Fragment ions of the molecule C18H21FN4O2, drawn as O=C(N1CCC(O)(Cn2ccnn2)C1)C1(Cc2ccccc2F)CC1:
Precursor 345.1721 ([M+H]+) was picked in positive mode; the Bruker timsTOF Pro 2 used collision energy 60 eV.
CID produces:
Peak m/z	Rel. Int.	label
83.0303	4
109.0456	100	C7H6F+
115.0553	2
121.0455	5	C8H6F+
127.0550	3
128.0628	6
129.0706	6
133.0457	5	C9H6F+
134.0534	12	C9H7F+
147.0613	6	C10H8F+
149.0769	7	C10H10F+
